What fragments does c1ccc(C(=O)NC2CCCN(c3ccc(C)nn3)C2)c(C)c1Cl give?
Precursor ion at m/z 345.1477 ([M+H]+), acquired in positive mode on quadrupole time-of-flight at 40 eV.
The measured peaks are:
110.0717 (0.03) = C5H8N3+
122.0715 (0.17) = C6H8N3+
125.0156 (0.27) = C7H6Cl+
134.0716 (0.02) = C7H8N3+
148.0872 (0.13) = C8H10N3+
153.0104 (1.00) = C8H6ClO+
176.1186 (0.48) = C10H14N3+
194.1297 (0.04)
236.0844 (0.05) = C13H15ClNO+
345.1484 (0.03) = C18H22ClN4O+
